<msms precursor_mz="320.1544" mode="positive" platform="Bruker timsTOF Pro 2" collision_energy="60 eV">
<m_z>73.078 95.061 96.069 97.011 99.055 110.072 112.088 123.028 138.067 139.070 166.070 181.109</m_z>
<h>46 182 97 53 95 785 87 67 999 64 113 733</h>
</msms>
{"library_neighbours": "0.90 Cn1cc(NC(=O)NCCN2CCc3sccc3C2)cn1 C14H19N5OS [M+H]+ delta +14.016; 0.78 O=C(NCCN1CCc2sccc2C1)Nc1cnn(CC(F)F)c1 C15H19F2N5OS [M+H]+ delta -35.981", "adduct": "[M+H]+", "candidate_formulas": "C10H24F2N3O4P (-0.4 ppm), C15H21N5OS (+1.4 ppm), C15H26FNOS2 (+9.8 ppm); 32 CHNOPSFCl formulas within 10 ppm", "formula": "C15H21N5OS", "precursor_ion": "C15H22N5OS+", "fragments": "181.109 C8H13N4O+, 166.070 C9H12NS+, 138.067 C6H8N3O+, 112.088 C5H10N3+, 110.072 C5H8N3+, 99.055 C4H7N2O+, 96.069 C5H8N2+, 95.061 C5H7N2+", "groups": "tertiary amine, urea, thiophene, pyrazole", "name": "3-(1,3-dimethyl-1H-pyrazol-4-yl)-1-(2-{4H,5H,6H,7H-thieno[3,2-c]pyridin-5-yl}ethyl)urea", "smiles": "c1cc2c(s1)CCN(CCNC(=O)Nc1cn(C)nc1C)C2"}
